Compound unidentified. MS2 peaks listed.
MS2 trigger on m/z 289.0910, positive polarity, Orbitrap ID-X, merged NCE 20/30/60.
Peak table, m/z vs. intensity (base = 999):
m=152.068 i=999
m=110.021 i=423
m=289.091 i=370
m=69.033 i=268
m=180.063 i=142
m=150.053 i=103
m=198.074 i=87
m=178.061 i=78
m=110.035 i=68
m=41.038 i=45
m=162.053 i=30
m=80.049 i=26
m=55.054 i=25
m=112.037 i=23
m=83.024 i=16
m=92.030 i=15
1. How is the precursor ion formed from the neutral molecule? [M+H]+
2. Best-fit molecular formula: C11H11F3N4O2
3. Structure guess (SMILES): FC(F)(F)CN1CCC(c2nc(-c3cocn3)no2)C1
4. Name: 3-(1,3-oxazol-4-yl)-5-[1-(2,2,2-trifluoroethyl)pyrrolidin-3-yl]-1,2,4-oxadiazole
